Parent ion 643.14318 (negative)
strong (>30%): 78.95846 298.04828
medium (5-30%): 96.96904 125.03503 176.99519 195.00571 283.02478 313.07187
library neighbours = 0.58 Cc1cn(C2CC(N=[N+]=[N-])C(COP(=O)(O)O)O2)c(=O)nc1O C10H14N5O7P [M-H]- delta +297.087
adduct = [M+Cl]-
candidate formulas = C28H32O15 (-0.6 ppm), C31H33N2O7PS (-1.4 ppm), C31H30F6N2S2 (-2.8 ppm), C19H32ClF3N8O7S (-2.9 ppm), C30H29F5N2O4S (-5.0 ppm); 472 CHNOPSFCl formulas within 5 ppm
formula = C28H32O15
fragments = 313.07187 C17H13O6-; 298.04828 C16H10O6-
class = Phenylpropanoids and polyketides / Isoflavonoids
groups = phenol; alcohol; methoxy; glycoside; benzene ring
smiles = COc1ccc(-c2coc3cc(OC4OC(COC5OCC(O)C(O)C5O)C(O)C(O)C4O)c(OC)c(O)c3c2=O)cc1
name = Kakkalide
instrument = Orbitrap ID-X
collision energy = 60% (normalized)
